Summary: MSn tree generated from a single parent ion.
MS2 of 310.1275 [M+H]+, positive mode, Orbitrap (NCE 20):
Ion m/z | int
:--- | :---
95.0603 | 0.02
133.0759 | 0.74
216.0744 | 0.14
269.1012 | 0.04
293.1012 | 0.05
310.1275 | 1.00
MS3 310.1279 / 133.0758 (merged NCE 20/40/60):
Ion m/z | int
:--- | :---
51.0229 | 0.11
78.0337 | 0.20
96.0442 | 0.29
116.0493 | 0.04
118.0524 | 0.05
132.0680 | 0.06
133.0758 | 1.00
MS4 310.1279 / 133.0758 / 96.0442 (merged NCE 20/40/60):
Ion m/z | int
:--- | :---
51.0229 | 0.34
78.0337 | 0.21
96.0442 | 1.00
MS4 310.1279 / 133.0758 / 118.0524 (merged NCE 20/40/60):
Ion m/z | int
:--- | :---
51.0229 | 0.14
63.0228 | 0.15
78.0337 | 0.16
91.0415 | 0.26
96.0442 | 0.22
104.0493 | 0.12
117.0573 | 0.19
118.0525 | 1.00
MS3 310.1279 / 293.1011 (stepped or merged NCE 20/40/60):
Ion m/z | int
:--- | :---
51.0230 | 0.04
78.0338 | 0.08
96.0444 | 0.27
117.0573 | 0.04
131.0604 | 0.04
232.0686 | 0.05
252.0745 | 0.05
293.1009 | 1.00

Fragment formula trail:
C14H15F3N5+, minus C6H6F3N3 gives C8H9N2+, minus CH3 gives C7H6N2+
C14H15F3N5+, minus H3N gives C14H12F3N4+
1. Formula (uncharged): C14H14F3N5
2. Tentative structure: Cc1nc(NC2CN(c3ccccn3)C2)cc(C(F)(F)F)n1
